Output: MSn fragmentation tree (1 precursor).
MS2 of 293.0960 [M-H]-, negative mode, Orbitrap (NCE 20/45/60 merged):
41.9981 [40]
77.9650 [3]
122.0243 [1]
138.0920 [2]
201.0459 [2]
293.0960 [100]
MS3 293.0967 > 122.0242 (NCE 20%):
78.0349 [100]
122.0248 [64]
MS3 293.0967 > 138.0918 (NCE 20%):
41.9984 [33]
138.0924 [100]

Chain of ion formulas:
C14H17N2O3S- -(C6H5NO2S)-> C8H12NO-
{"formula": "C14H18N2O3S", "smiles": "O=C(NS(=O)(=O)Cc1cccnc1)C1CCC2CC2C1"}
